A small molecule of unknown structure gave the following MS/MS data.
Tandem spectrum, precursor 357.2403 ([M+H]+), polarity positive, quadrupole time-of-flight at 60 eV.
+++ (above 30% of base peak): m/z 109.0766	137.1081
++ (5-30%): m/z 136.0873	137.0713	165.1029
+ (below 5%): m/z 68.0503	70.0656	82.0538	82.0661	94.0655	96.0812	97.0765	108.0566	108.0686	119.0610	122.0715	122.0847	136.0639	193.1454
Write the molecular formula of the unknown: C19H28N6O. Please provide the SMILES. c1(C)c(CC(=O)Nc2ccc(N3CCN(C)CC3)cn2)c(C)nn1CC.
